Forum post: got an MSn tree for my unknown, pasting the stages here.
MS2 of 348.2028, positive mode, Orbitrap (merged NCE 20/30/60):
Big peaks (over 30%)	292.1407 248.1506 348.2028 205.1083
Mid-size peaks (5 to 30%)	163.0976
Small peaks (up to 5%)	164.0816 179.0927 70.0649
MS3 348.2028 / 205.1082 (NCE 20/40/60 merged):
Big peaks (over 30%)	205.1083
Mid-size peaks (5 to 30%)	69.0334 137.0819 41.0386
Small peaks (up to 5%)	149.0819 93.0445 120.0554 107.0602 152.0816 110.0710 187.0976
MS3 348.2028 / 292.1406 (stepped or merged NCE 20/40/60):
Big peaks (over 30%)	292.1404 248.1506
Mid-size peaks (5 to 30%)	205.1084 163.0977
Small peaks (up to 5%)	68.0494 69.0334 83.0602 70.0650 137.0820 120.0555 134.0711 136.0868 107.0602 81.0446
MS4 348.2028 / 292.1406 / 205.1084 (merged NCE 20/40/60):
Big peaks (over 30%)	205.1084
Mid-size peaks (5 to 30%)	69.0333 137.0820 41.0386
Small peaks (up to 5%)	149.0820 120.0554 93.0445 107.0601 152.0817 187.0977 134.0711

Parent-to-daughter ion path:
C17H26N5O3+, minus C7H13NO2 gives C10H13N4O+
C17H26N5O3+, minus C4H8 gives C13H18N5O3+, minus C3H5NO2 gives C10H13N4O+
Adduct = [M+H]+
Formula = C17H25N5O3
Smiles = C(=O)(OC(C)(C)C)N1CCN(c2cncc(N3CCCC3=O)n2)CC1
Name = tert-butyl 4-[6-(2-oxopyrrolidin-1-yl)pyrazin-2-yl]piperazine-1-carboxylate
